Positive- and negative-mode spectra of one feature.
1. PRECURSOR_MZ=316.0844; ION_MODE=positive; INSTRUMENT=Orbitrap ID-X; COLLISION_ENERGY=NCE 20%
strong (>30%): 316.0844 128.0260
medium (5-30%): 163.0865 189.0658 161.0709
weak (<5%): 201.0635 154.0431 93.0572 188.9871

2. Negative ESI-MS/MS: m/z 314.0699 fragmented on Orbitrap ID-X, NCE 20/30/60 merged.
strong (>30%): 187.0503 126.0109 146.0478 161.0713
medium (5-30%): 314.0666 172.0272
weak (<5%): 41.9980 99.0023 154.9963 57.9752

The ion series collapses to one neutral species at 315.0771 from 316.0844 as [M+H]+; 315.0772 from 314.0699 as [M-H]-.
Composition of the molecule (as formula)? C16H14ClN3O2. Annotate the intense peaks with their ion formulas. from the [M-H]- precursor, 161.0713 C9H9N2O-, 126.0109 C6H5ClN-, 41.9980 CNO-. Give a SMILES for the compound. CN1C(=O)Cc2cc(NC(=O)Nc3cccc(Cl)c3)ccc21.
